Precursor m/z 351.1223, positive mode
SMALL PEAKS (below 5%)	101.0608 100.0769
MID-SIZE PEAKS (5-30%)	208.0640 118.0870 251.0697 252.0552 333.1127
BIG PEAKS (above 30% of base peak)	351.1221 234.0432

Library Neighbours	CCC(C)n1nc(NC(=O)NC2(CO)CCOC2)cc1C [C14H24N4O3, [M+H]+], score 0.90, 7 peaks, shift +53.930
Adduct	[M+H]+
Formula	C16H19ClN4O3
Fragments	333.1127 C16H18ClN4O2+; 251.0697 C11H12ClN4O+; 234.0432 C11H9ClN3O+; 208.0640 C10H11ClN3+; 118.0870 C5H12NO2+
Neutral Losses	H2O (water) to 333.1127
Smiles	Cc1cn(-c2ccccc2Cl)nc1NC(=O)NC1(CO)CCOC1
Instrument	Bruker timsTOF Pro 2
Collision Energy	20 eV
Ccs	181.6
